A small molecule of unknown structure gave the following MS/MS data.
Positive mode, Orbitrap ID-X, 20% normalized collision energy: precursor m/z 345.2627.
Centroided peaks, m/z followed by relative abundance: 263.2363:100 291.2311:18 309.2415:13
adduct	[M+H]+
formula	C19H36O5
name	bempedoic acid
smiles	CC(C)(CCCCCC(O)CCCCCC(C)(C)C(=O)O)C(=O)O
